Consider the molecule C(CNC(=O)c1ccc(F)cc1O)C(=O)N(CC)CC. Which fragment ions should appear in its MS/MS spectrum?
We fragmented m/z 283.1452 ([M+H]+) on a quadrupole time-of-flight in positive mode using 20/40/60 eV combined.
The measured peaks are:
139.020 999 C7H4FO2+
210.057 327 C10H9FNO3+
145.134 307 C7H17N2O+
128.107 244 C7H14NO+
74.096 172 C4H12N+
83.029 148 C5H4F+
168.046 114 C8H7FNO2+
111.024 99 C6H4FO+
283.145 53 C14H20FN2O3+
100.076 44 C5H10NO+
72.044 26 C3H6NO+
